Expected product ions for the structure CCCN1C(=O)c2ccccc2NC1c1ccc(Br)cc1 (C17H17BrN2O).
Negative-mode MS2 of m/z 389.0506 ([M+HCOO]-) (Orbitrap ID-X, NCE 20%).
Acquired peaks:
Mass	44.998	61.988	145.041	187.088	205.098	343.046
I(rel)	1.00	0.15	0.40	0.17	0.26	0.50
